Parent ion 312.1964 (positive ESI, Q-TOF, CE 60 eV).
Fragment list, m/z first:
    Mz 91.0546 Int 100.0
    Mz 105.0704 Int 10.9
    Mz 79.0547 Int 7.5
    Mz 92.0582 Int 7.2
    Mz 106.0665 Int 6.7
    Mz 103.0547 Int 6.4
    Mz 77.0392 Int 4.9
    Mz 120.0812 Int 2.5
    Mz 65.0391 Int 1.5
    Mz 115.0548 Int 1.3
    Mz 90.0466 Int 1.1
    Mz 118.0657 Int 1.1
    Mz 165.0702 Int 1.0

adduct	[M+H]+
formula	C20H25NO2
smiles	COC(C(=O)NCC(c1ccccc1)C(C)C)c1ccccc1
name	2-methoxy-N-(3-methyl-2-phenylbutyl)-2-phenylacetamide
